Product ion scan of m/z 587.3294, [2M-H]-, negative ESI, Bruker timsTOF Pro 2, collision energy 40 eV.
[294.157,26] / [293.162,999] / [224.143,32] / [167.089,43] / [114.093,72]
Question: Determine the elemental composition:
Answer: C14H22N4O3
Question: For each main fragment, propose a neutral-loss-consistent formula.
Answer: 293.162 C14H21N4O3-; 114.093 C6H12NO-
Question: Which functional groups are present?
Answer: carboxylic acid, amide
Question: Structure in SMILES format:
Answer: CC(C)CCC(=O)NC1CC(C(=O)O)CC1n1ccnn1
